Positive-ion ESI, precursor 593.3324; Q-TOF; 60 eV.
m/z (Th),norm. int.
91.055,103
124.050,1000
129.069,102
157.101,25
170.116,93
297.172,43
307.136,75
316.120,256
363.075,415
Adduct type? [2M+H]+. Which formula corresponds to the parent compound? C17H20N4O. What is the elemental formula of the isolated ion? C34H41N8O2+. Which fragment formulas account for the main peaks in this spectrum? 129.069 C10H9+, 124.050 C5H6N3O+, 91.055 C7H7+. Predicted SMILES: Cn1cc(NC(=O)N2CC3(CCC3)C2c2ccccc2)cn1.
